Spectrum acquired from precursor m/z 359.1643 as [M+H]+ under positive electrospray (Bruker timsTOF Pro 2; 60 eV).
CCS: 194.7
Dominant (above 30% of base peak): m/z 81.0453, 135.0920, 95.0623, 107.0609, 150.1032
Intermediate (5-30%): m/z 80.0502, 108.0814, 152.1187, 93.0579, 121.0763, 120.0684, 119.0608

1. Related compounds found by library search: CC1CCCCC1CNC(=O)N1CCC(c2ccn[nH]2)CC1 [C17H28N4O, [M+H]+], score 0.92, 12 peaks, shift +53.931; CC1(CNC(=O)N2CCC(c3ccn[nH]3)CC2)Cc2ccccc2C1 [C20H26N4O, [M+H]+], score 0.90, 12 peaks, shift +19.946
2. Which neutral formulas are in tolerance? C16H32ClFOS2 (+0.9 ppm), C17H28ClN2O2P (-1.9 ppm), C19H23ClN4O (+2.7 ppm), C14H23FN6O2S (-4.7 ppm), C18H24F2O5 (-6.0 ppm); 74 CHNOPSFCl formulas within 10 ppm
3. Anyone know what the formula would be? C19H23ClN4O
4. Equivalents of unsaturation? 10
5. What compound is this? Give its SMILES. O=C(NC1CC(c2ccc(Cl)cc2)C1)N1CCC(c2ccn[nH]2)CC1
